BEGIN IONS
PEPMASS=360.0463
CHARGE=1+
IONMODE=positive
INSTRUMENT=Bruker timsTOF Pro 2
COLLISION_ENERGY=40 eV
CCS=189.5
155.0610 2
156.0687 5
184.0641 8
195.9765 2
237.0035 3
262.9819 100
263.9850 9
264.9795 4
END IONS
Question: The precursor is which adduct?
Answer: [M+H]+
Question: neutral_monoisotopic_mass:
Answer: 359.0382
Question: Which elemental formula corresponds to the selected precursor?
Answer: C15H15BrN5O+
Question: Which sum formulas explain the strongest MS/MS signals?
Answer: 262.9819 C11H8BrN2O+; 184.0641 C9H6N5+; 156.0687 C10H8N2+
Question: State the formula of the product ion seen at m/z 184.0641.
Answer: C9H6N5+
Question: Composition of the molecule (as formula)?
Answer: C15H14BrN5O
Question: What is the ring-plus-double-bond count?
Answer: 11
Question: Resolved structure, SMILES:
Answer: n1(-c2cccc(Br)c2)ncc(C(=O)Nc2cnn(C)c2)c1C
